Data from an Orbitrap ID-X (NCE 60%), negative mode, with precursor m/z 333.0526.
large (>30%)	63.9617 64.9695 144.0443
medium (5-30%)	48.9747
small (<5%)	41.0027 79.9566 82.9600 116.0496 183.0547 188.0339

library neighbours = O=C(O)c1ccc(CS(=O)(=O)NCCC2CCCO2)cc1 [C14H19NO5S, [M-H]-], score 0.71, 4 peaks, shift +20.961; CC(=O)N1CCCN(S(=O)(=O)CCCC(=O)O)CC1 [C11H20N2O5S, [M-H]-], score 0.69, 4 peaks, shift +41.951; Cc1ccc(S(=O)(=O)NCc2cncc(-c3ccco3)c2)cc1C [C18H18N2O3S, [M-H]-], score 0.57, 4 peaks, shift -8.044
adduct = [M-H]-
candidate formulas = C13H13F3N2O3S (-0.1 ppm), C19H14N2S2 (+0.1 ppm), C9H19ClN2O7S (-0.8 ppm), C15H17ClF2O2S (-2.1 ppm); 50 CHNOPSFCl formulas within 5 ppm
formula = C13H13F3N2O3S
fragments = 48.9747 HOS-
smiles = O=S(=O)(CCC(F)(F)F)NCc1cncc(-c2ccco2)c1
